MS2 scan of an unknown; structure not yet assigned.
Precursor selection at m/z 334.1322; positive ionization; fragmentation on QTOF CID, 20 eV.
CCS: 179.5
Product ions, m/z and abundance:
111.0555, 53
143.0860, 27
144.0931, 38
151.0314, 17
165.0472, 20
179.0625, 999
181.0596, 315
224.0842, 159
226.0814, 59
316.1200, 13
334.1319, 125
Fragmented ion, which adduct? [M+H]+
Assign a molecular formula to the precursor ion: C17H21ClN3O2+
Which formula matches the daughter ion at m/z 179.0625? C11H12Cl+
Precursor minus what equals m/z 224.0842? C5H6N2O
Give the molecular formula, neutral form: C17H20ClN3O2
Degrees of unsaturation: 9
Structure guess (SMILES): Cc1noc(CCNC(=O)C2(c3cccc(Cl)c3)CC(C)C2)n1
